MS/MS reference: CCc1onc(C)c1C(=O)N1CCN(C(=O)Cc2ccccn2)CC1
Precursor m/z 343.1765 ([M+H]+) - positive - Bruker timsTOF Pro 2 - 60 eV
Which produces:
65.0394 8
82.0290 8
92.0502 100
120.0453 5
138.0558 3
CCS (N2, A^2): 179.2
